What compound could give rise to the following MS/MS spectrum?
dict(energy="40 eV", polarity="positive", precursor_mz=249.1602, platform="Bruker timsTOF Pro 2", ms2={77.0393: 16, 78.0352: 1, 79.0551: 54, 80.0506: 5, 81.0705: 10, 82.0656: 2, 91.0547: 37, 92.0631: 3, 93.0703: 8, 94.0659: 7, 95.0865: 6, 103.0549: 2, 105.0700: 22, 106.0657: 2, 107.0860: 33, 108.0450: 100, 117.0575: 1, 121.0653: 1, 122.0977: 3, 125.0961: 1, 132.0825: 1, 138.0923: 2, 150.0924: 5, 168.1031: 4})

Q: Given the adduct [M+H]+, what is the neutral mass? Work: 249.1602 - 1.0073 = 248.1529 Da.
Q: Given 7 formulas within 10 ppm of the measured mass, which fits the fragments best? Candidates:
C14H20N2O2 +1.8 ppm, 97%
C9H21ClN6 +5.2 ppm, 38%
C7H17FN8O +8.0 ppm, 51%
Assigning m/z 168.1031 as C9H14NO2+ works for C14H20N2O2; the same peak has no subformula in C7H17FN8O.
Fragment-based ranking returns C14H20N2O2; error = +1.8 ppm, RDBE = 6.
Fragment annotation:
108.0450 C6H6NO+, loss of C8H15NO
107.0860 C8H11+, loss of C6H10N2O2
105.0700 C8H9+, loss of C6H12N2O2
91.0547 C7H7+, loss of C7H14N2O2
81.0705 C6H9+, loss of C8H12N2O2
79.0551 C6H7+, loss of C8H14N2O2
77.0393 C6H5+, loss of C8H16N2O2
Here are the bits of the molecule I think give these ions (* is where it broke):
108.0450 *C(=O)c1cccn1C
Spectrum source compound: Cn1cccc1C(=O)N1CC2CCC1C(CO)C2, C14H20N2O2.
